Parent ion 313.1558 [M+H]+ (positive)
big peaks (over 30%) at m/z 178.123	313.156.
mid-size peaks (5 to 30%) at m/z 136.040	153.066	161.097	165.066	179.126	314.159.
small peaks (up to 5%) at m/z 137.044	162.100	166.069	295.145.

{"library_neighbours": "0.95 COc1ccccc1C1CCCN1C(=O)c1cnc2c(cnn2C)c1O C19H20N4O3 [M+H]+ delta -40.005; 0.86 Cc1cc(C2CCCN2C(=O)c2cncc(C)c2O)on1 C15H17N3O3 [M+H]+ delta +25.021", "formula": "C18H20N2O3", "smiles": "COc1ccccc1C1CCN(C(=O)c2cncc(C)c2O)C1", "instrument": "Bruker timsTOF Pro 2", "collision_energy": "20 eV", "ccs": "178.2"}
